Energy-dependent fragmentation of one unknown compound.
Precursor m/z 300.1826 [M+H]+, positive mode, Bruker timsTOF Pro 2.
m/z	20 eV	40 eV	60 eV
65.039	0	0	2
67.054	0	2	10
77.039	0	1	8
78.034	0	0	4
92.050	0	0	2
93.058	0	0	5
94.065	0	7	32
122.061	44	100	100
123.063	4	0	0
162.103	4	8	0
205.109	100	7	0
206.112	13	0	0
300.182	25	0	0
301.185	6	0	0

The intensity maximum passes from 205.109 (C10H13N4O+) at low energy to 122.061 (C7H8NO+) at high energy.
{"fragments": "205.109 C10H13N4O+; 122.061 C7H8NO+; 94.065 C6H8N+", "formula": "C16H21N5O", "smiles": "Cc1ccc(C(=O)NCc2nnc(C3CC3)n2C2CC2)n1C"}
